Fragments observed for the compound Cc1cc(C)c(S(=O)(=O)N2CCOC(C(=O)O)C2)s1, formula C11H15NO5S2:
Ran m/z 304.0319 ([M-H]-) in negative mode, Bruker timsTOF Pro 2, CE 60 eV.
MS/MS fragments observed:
63.962	96
64.971	104
70.997	193
77.966	999
97.011	113
105.996	333
110.018	87
111.027	879
123.028	34
189.999	124
CCS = 162.8
